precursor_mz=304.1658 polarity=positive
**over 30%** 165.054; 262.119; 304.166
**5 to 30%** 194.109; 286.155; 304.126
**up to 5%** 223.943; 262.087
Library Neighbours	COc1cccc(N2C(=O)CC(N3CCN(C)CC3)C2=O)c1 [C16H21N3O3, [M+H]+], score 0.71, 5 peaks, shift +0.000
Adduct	[M+H]+
Formula	C16H21N3O3
Fragments	286.155 C16H20N3O2+, 262.119 C13H16N3O3+, 165.054 C9H9O3+
Smiles	COc1ccc(OC)c(C(=O)Nc2cc(C)nn2C(C)C)c1
Instrument	Orbitrap ID-X
Collision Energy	NCE 20%
